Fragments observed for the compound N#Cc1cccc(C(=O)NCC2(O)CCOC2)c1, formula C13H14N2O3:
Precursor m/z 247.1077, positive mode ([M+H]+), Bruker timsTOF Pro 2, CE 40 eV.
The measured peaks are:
strong (>30%): 83.049 [C5H7O+] 102.035 [C7H4N+] 130.030 [C8H4NO+]
weak (<5%): 74.015 [C6H2+] 75.024 [C6H3+]
